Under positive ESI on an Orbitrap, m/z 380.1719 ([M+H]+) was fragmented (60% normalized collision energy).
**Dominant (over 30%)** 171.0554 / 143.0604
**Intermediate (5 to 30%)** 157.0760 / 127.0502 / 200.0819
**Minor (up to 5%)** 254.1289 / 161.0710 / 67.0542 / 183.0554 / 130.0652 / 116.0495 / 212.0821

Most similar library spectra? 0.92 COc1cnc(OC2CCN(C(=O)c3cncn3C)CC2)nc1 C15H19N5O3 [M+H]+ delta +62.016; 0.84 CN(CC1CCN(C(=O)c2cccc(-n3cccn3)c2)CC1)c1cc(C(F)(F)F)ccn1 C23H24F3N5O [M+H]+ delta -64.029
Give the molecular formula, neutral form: C20H21N5O3
Parent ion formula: C20H22N5O3+
Determine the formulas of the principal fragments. 200.0819 C11H10N3O+, 171.0554 C10H7N2O+, 143.0604 C9H7N2+, 127.0502 C5H7N2O2+
2D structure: c1(C(=O)N2CCC(Oc3ncc(OC)cn3)CC2)cccc(-n2cccn2)c1
